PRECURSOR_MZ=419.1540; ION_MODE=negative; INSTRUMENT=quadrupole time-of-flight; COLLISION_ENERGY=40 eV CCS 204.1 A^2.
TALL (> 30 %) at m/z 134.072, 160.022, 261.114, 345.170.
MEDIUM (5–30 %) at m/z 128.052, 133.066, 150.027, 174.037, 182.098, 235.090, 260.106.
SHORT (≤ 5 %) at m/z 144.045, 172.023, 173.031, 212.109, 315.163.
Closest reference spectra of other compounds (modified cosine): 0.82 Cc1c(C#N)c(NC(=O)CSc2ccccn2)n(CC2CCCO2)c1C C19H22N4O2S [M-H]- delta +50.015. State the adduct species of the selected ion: [M-H]-. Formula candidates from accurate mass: C13H22F2N10O2S (-0.8 ppm), C23H24N4O2S (-1.7 ppm), C18H21F5N4O2 (+6.7 ppm), C15H29ClN8S2 (-7.7 ppm); 178 CHNOPSFCl formulas within 10 ppm. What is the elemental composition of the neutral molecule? C23H24N4O2S. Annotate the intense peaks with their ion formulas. 235.090 C12H15N2OS-, 174.037 C10H8NS-, 160.022 C9H6NS-, 134.072 C7H8N3-, 128.052 C9H6N-. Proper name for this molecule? N-{3-cyano-4,5-dimethyl-1-[(oxolan-2-yl)methyl]-1H-pyrrol-2-yl}-2-(quinolin-2-ylsulfanyl)acetamide. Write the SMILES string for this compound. Cc1c(C#N)c(NC(=O)CSc2ccc3ccccc3n2)n(CC2CCCO2)c1C.
